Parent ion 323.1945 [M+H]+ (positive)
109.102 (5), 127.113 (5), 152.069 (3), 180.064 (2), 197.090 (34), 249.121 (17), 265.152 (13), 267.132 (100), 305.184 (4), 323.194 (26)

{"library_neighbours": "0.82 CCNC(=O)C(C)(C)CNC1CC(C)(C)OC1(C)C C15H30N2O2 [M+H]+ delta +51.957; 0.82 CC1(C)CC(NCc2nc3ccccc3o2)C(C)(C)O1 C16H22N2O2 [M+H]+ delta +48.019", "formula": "C15H25F3N2O2", "precursor_ion": "C15H26F3N2O2+", "smiles": "CC1(C)CC(NC2CCCN(CC(F)(F)F)C2=O)C(C)(C)O1", "instrument": "Bruker timsTOF Pro 2", "collision_energy": "20 eV", "ccs": "173.0"}
